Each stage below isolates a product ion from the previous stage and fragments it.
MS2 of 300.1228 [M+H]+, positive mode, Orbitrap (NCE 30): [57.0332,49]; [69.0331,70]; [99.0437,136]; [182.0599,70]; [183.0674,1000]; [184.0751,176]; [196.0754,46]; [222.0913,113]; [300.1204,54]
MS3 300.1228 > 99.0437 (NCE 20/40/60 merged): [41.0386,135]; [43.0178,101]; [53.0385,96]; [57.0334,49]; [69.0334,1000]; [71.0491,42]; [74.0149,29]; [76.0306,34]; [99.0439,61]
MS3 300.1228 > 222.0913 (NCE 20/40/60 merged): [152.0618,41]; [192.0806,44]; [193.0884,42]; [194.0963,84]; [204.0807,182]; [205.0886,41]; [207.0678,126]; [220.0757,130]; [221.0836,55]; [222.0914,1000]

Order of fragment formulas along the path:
C17H18NO4+ -(C12H11NO2)-> C5H7O2+
C17H18NO4+ -(C2H6O3)-> C15H12NO+
formula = C17H17NO4
smiles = OC1COCC(N2c3ccccc3Oc3ccccc32)C1O
